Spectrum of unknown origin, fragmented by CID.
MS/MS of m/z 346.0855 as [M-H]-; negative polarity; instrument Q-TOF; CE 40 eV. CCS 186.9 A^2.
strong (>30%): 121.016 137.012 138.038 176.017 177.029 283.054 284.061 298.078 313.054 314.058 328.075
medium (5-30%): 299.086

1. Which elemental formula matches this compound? C16H17N3O4S
2. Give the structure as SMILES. CN(Cc1nc2c(s1)CCCC2)C(=O)c1cccc([N+](=O)[O-])c1O
